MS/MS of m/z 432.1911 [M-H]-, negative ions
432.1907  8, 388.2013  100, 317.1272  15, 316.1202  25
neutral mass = 433.2002
formula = C25H27N3O4
neutral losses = CO2 (carbon dioxide) to 388.2013
groups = lactone; alcohol; secondary amine; benzene ring; pyridine
smiles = CCC1(O)C(=O)OCc2c1cc1n(c2=O)Cc2c-1nc1ccccc1c2CCNC(C)C
name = Belotecan
instrument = Orbitrap ID-X
collision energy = stepped or merged NCE 15/20/60
